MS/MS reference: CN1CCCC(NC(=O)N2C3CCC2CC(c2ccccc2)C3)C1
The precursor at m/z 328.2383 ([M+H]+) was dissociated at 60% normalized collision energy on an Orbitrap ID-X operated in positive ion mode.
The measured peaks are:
strong (>30%): 98.0967 [C6H12N+] 141.1028 [C7H13N2O+] 91.0544 [C7H7+] 70.0653 [C4H8N+]
medium (5-30%): 129.0703 [C10H9+] 67.0543 [C5H7+] 84.0810 [C5H10N+] 143.0861 [C11H11+]
weak (<5%): 188.1443 [C13H18N+] 105.0701 [C8H9+] 117.0703 [C9H9+] 96.0810 [C6H10N+] 171.1176 [C13H15+] 55.0544 [C4H7+] 93.0701 [C7H9+] 42.0340 [C2H4N+]
